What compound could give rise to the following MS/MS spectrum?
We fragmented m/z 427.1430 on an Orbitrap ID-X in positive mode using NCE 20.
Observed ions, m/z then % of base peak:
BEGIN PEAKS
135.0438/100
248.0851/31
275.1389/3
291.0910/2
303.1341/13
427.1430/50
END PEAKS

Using [M+H]+, the arithmetic 427.1430 - 1.0073 gives 426.1357 Da for M.
Mass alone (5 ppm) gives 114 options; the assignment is C21H22N4O4S, error -1.1 ppm, RDBE 13.
Fragment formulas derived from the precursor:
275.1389 C15H19N2O3+, loss of C6H4N2OS
248.0851 C12H14N3OS+, loss of C9H9NO3
135.0438 C8H7O2+, loss of C13H16N4O2S; methylenedioxybenzyl or methoxybenzoyl
Fragment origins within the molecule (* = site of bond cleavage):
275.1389 *C1CCN(CC(=O)NCc2ccc3c(c2)OCO3)CC1
248.0851 *CN1CCC(c2nc(-c3cccs3)no2)CC1
135.0438 *Cc1ccc2c(c1)OCO2
Solution: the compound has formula C21H22N4O4S and SMILES O=C(CN1CCC(c2nc(-c3cccs3)no2)CC1)NCc1ccc2c(c1)OCO2.
